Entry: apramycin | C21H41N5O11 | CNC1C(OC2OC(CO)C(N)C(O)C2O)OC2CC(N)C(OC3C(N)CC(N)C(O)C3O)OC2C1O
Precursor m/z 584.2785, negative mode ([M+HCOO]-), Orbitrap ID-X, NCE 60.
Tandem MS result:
[44.9978=999|59.0134=516|82.0295=600|88.0400=688|100.0400=896]
